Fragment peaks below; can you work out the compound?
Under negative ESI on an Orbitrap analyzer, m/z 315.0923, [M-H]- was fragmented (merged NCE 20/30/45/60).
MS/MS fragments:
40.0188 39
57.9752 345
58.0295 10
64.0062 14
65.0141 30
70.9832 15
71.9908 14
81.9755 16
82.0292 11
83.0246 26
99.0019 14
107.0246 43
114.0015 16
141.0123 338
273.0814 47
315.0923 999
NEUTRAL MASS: 316.0994
NEUTRAL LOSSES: C2H2O (ketene) to 273.0814
FORMULA: C15H16N4O2S
RDBE: 10
SMILES: CC(=O)Nc1nc(C(=O)Nc2ccc3c(c2)N(C)CC3)cs1
